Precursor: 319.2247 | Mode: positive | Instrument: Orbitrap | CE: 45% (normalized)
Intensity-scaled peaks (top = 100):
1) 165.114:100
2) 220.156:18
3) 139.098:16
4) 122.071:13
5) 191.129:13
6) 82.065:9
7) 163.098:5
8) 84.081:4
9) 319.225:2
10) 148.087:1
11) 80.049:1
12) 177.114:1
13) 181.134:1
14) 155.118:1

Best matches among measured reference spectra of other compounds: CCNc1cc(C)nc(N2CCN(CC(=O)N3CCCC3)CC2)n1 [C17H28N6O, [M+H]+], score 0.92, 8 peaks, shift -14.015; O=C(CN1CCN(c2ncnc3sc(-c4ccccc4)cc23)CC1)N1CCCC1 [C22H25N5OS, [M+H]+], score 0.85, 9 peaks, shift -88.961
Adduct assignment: [M+H]+
Formula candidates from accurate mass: C18H29F3O (+1.2 ppm), C16H26N6O (+1.9 ppm), C15H31ClN4O (-3.8 ppm), C21H28F2 (+4.8 ppm); 7 CHNOPSFCl formulas within 5 ppm
Composition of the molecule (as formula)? C16H26N6O
Determine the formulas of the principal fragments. 220.156 C11H18N5+, 165.114 C8H13N4+, 139.098 C6H11N4+
In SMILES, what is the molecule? N1(C(=O)CN2CCN(c3ccc(N(C)C)nn3)CC2)CCCC1
